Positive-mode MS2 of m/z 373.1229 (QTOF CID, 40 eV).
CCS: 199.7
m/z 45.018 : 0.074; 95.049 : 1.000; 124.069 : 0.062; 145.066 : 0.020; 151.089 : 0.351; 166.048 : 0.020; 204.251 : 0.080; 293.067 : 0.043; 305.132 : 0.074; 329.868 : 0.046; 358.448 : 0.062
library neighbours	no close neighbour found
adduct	[M+H]+
neutral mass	372.1144
formula	C19H20N2O4S
fragments	95.049 C6H7O+
smiles	S(C)(=O)(=O)c1cccc(Oc2ncccc2CNC(C)c2ccoc2)c1
